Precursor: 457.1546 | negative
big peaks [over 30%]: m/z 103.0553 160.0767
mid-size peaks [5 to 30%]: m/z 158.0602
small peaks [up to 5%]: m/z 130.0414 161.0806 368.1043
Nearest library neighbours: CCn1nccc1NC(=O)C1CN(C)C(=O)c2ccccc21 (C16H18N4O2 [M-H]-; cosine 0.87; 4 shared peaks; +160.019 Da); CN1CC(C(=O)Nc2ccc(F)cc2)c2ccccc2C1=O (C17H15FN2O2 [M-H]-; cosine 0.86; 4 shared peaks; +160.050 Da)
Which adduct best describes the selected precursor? [M+HCOO]-
Possible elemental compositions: C10H24ClF3N8O4 (+0.7 ppm), C23H25ClN2O3 (+2.5 ppm), C11H22F6N8S (-6.9 ppm), C11H27F2N4O8P (+7.1 ppm), C14H24F3N6O3P (-8.6 ppm); 156 CHNOPSFCl formulas within 10 ppm
Anyone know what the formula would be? C23H25ClN2O3
What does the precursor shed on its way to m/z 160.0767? C14H16ClNO4
What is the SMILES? CN1CC(C(=O)NCC2(c3cccc(Cl)c3)CCOCC2)c2ccccc2C1=O
Which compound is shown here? N-{[4-(3-chlorophenyl)oxan-4-yl]methyl}-2-methyl-1-oxo-1,2,3,4-tetrahydroisoquinoline-4-carboxamide
Which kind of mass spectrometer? Bruker timsTOF Pro 2
Which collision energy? 60 eV
Collision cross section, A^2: 205.6
